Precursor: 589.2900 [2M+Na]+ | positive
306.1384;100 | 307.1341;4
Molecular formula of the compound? C14H19F2N3O. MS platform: Bruker timsTOF Pro 2. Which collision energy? 20 eV. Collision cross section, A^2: 243.1.
